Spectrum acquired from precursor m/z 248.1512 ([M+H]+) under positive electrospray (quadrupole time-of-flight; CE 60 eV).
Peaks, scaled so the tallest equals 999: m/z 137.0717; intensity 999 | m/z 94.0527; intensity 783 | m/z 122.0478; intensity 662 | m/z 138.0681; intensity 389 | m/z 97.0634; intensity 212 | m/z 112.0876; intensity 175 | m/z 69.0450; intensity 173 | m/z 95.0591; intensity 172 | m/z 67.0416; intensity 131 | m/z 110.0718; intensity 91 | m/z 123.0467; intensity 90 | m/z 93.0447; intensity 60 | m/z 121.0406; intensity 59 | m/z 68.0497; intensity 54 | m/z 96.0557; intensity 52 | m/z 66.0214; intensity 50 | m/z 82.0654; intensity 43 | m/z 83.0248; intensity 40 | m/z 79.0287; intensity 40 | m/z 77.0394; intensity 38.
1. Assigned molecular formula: C12H17N5O
2. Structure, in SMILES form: Cc1cc(NC(=O)c2cc(C(C)C)[nH]n2)n(C)n1
